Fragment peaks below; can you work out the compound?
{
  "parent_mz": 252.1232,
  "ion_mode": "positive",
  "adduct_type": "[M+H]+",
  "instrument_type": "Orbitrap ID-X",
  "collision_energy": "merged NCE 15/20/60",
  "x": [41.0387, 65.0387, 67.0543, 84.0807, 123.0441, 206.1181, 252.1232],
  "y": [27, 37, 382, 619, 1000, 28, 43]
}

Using [M+H]+, the arithmetic 252.1232 - 1.0073 gives 251.1159 Da for M.
There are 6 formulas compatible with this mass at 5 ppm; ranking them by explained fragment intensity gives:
C13H17NO4 +0.7 ppm, 100%
C14H13N5 -4.7 ppm, 51%
C7H18N5O3P +4.8 ppm, 51%
A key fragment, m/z 123.0441, matches C7H7O2+ derived from C13H17NO4 and has no counterpart in C14H13N5.
Formula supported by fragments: C13H17NO4, +0.7 ppm, RDBE 6.
Reading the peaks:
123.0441 C7H7O2+, loss of C6H11NO2
84.0807 C5H10N+, loss of C8H8O4
67.0543 C5H7+, loss of C8H11NO4
65.0387 C5H5+, loss of C8H13NO4
Each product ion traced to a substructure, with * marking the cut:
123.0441 *C(=O)c1cc(C)c(C)o1
84.0807 *C(C)N(*)C1CC1
Annotation: Cc1cc(C(=O)N(C2CC2)C(C)C(=O)O)oc1C, C13H17NO4
